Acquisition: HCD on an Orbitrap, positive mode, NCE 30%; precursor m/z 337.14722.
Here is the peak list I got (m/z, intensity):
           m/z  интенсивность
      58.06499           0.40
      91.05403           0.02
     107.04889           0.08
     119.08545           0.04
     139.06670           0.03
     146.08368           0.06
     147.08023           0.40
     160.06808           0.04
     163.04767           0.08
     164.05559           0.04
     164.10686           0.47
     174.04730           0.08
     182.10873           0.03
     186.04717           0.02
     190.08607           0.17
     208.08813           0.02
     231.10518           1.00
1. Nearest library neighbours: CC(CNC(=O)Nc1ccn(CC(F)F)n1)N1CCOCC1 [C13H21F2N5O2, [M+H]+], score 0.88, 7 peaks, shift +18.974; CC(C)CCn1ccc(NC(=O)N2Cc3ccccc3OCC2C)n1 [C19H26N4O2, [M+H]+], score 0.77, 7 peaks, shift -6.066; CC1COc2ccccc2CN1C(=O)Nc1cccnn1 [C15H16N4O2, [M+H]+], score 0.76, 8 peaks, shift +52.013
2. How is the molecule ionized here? [M+H]+
3. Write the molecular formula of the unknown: C16H18F2N4O2
4. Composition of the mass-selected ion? C16H19F2N4O2+
5. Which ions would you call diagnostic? 91.05403 = benzyl/tropylium
6. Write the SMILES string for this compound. CC1COc2ccccc2CN1C(=O)Nc1ccn(CC(F)F)n1
